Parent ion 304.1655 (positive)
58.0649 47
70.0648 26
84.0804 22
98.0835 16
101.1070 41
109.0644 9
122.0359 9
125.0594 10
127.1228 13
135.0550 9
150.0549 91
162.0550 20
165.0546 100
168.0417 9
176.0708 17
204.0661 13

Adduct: [M+H]+
Formula: C16H21N3O3
Smiles: C1C(=O)N(c2cccc(OC)c2)C(=O)C1N1CCN(C)CC1
Instrument: Orbitrap ID-X
Collision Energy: NCE 60%
